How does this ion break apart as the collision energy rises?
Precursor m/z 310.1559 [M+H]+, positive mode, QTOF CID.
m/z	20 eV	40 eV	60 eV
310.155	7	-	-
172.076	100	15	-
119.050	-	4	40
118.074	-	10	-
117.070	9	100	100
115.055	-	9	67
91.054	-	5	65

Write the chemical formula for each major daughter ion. 172.076 C11H10NO+, 91.054 C7H7+. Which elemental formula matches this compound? C18H19N3O2. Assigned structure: Cc1ccc(-c2cnc(Cn3ncc4c3CC(O)CC4)o2)cc1.
